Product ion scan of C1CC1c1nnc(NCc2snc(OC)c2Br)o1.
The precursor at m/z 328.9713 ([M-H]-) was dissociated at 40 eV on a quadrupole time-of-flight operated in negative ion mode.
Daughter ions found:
m/z 69.975 : 40 | 78.919 : 1000 = Br- | 90.009 : 23 = C4N3- | 97.971 : 338 | 133.984 : 57 | 134.891 : 995 | 191.912 : 751 = C4H3BrNOS-
Collision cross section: 169.6
